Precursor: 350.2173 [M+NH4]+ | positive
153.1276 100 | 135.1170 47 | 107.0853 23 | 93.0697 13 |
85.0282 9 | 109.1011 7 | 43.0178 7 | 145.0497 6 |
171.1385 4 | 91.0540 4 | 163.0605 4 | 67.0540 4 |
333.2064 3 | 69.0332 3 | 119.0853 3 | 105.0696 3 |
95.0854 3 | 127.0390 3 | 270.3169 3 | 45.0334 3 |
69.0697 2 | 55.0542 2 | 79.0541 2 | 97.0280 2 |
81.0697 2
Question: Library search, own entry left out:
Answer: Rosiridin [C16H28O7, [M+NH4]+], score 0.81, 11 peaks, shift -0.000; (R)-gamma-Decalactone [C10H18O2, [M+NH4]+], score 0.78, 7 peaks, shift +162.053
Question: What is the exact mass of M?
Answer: 332.1835
Question: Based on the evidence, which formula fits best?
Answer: C16H28O7
Question: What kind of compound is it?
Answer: Lipids and lipid-like molecules > Prenol lipids > Terpene glycosides
Question: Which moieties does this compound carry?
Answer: alcohol, glycoside
Question: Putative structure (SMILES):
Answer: CC(C)C1=CCC(C)(O)C(OC2OC(CO)C(O)C(O)C2O)C1
Question: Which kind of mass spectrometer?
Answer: Orbitrap ID-X
Question: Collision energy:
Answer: NCE 15/20/60 merged
